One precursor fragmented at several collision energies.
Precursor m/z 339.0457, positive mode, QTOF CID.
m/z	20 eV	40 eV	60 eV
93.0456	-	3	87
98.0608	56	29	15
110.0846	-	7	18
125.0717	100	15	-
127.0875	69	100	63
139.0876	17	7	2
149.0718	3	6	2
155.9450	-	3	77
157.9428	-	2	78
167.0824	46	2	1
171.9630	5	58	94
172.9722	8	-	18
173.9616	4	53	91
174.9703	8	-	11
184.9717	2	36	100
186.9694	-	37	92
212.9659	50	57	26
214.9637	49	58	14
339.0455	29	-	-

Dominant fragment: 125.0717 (C6H9N2O+) at low energy, 184.9717 (C6H6BrN2+) at high energy.
Which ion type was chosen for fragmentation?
[M+H]+
Main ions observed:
212.9659 C7H6BrN2O+; 184.9717 C6H6BrN2+; 172.9722 C5H6BrN2+; 171.9630 C5H5BrN2+; 167.0824 C8H11N2O2+; 155.9450 C5H3BrN+; 139.0876 C7H11N2O+; 127.0875 C6H11N2O+
Determine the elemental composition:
C13H15BrN4O2
Translate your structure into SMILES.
c1cnc(NC(=O)COc2c(C)nn(C)c2C)c(Br)c1
